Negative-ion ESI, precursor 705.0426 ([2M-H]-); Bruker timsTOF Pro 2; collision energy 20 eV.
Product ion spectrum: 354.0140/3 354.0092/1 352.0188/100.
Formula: C12H11N5O4S2
